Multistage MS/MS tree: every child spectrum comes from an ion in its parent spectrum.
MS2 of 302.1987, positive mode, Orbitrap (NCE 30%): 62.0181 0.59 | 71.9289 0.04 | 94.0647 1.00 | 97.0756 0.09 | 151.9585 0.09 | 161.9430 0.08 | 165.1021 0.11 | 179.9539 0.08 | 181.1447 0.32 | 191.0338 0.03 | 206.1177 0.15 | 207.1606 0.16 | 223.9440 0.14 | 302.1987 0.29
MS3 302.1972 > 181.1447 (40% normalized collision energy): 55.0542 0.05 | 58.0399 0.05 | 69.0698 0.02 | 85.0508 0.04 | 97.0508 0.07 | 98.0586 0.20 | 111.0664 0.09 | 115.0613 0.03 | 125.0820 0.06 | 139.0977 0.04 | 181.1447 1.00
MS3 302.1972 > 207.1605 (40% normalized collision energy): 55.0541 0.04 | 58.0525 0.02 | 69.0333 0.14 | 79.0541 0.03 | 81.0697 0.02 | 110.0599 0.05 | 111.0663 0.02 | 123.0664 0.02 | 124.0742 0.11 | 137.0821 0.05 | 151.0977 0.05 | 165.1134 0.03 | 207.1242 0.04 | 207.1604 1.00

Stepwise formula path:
C16H24N5O+ -(C7H7NO)-> C9H17N4+
C16H24N5O+ -(C5H5NO)-> C11H19N4+
1. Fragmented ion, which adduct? [M+H]+
2. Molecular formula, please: C16H23N5O
3. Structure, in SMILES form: CC(C(=O)Nc1n[nH]c(CCC2CCCC2)n1)n1cccc1
